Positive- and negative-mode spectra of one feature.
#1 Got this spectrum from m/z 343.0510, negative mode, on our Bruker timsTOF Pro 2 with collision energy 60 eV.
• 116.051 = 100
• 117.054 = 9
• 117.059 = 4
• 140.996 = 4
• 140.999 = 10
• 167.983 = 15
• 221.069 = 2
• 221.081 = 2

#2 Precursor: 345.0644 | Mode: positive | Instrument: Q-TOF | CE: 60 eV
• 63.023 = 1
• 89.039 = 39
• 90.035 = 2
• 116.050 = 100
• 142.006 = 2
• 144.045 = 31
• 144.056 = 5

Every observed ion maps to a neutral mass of 344.0583 from 343.0510 as [M-H]-, 344.0571 from 345.0644 as [M+H]+.
- Composition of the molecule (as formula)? C17H13ClN2O4
- Write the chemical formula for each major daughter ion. from the [M+H]+ precursor, 144.045 C9H6NO+; 116.050 C8H6N+; 89.039 C7H5+
- Best-matching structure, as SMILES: N#CCc1ccc(C(=O)Nc2ccc(OCC(=O)O)c(Cl)c2)cc1
